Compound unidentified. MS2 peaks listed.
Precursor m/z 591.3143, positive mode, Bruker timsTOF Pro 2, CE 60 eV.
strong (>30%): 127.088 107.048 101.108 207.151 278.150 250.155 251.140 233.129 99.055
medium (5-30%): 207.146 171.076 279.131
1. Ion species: [2M+H]+
2. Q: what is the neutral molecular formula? C14H21N3O4
3. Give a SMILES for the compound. NC(=O)N1CCCN(C(=O)C2(C(=O)O)CC=CCC2)CC1
